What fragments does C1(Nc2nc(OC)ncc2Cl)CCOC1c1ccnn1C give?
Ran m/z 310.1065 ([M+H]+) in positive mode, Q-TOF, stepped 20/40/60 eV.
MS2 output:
strong (>30%): 151.087 [C8H11N2O+] 160.028 [C5H7ClN3O+] 292.096 [C13H15ClN5O+] 310.107 [C13H17ClN5O2+]
medium (5-30%): 95.061 [C5H7N2+] 109.040 [C5H5N2O+] 121.076 [C7H9N2+] 123.056 [C6H7N2O+] 123.092 [C7H11N2+] 133.076 [C8H9N2+] 143.001 [C5H4ClN2O+] 159.032 165.103 228.054 [C9H11ClN3O2+] 239.070 280.096 [C12H15ClN5O+]
Collision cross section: 166.4
